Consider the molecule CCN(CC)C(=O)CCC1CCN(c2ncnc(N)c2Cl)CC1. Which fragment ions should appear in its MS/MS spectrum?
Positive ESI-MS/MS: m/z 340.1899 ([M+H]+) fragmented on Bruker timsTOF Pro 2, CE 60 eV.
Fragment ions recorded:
# S [above 30% of base peak]
157.029 [C5H6ClN4+]
# M [5-30%]
100.991,118.018,129.010,145.029 [C4H6ClN4+],183.044 [C7H8ClN4+]
# W [below 5%]
74.098 [C4H12N+],79.056 [C6H7+]
